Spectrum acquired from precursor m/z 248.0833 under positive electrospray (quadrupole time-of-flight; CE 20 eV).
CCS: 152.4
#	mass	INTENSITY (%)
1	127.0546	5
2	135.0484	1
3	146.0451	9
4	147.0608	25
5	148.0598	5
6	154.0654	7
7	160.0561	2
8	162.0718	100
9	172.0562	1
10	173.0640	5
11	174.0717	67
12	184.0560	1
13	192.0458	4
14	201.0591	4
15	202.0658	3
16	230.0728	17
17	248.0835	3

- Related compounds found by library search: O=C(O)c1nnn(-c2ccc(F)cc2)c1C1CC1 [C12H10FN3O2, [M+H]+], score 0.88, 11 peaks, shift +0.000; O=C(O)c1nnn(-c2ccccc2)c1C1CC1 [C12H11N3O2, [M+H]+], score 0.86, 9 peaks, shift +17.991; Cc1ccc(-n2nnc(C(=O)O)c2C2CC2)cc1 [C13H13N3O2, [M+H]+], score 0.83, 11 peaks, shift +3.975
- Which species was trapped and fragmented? [M+H]+
- So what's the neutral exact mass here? 247.0757
- Formula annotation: C12H10FN3O2
- Major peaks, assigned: 230.0728 C12H9FN3O+
- Notes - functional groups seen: carboxylic acid, benzene ring, aryl fluoride
- What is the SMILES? O=C(O)c1nnn(-c2cccc(F)c2)c1C1CC1
- Assigned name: 5-cyclopropyl-1-(3-fluorophenyl)-1H-1,2,3-triazole-4-carboxylic acid
